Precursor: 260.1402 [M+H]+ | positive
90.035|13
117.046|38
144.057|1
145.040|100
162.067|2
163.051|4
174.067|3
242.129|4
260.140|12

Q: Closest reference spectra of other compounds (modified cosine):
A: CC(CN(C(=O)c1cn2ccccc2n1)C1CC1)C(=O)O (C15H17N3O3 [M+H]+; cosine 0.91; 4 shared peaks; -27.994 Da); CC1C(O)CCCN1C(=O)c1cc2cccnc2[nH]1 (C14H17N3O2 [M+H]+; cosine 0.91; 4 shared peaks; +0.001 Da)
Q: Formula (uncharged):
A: C14H17N3O2
Q: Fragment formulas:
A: 242.129 C14H16N3O+; 145.040 C8H5N2O+; 117.046 C7H5N2+
Q: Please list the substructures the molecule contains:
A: amide; alcohol; pyridine
Q: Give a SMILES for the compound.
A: O=C(NCC(O)C1CCC1)c1cc2cccnc2[nH]1
Q: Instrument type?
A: Bruker timsTOF Pro 2
Q: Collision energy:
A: 20/40/60 eV combined
Q: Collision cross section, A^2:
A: 168.7
